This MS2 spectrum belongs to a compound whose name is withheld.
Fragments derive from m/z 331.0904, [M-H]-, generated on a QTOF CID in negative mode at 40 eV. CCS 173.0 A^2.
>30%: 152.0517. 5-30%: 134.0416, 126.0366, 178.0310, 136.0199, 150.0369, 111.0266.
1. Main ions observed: 178.0310 C9H5FNO2-, 152.0517 C8H7FNO-, 136.0199 C7H3FNO-, 134.0416 C8H5FN-, 126.0366 C6H5FNO-
2. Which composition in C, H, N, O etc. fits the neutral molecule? C17H14F2N2O3
3. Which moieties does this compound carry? amide, benzene ring, aryl fluoride
4. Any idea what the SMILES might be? O=C(NCC(=O)N1CCOc2cc(F)ccc21)c1cccc(F)c1
